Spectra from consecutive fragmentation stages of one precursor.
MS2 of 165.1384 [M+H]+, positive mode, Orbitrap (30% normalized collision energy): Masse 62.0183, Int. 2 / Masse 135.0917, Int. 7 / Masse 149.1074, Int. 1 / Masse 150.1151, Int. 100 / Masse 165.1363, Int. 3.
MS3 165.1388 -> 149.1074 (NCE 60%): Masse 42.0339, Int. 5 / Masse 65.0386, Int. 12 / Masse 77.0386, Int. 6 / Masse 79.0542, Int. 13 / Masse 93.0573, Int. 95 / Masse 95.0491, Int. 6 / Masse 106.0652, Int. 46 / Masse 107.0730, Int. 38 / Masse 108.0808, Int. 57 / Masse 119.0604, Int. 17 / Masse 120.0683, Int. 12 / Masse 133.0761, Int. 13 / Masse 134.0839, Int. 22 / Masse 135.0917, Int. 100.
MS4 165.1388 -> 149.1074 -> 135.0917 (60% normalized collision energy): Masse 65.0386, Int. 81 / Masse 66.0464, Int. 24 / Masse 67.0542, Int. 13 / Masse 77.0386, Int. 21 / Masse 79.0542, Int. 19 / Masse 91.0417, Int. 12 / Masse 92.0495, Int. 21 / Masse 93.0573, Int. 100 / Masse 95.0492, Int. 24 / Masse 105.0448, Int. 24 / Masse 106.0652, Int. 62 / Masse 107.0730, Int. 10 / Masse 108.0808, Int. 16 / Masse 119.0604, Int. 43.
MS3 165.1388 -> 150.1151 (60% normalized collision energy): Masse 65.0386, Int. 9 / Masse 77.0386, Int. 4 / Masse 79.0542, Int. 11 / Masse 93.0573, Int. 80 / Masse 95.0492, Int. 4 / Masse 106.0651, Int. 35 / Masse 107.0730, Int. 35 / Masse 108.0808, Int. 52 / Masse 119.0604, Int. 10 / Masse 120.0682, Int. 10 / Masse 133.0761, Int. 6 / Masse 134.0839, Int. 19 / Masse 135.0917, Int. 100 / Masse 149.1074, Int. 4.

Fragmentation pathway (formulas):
C10H17N2+ -(CH4)-> C9H13N2+ -(CH2)-> C8H11N2+
C10H17N2+ -(CH3)-> C9H14N2+
Q: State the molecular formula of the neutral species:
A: C10H16N2
Q: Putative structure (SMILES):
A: CN(C)c1ccc(N(C)C)cc1
